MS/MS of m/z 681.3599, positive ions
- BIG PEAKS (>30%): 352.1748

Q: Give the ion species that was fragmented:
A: [2M+Na]+
Q: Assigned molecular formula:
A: C17H23N5O2
Q: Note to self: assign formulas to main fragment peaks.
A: 352.1748 C17H23N5NaO2+
Q: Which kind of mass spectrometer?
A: Bruker timsTOF Pro 2
Q: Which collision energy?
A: 20 eV
Q: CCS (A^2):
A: 253.3
